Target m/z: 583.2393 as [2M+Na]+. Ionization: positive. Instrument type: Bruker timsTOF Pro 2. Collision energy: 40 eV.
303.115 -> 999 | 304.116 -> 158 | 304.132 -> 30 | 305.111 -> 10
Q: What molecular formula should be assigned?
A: C14H20N2O2S
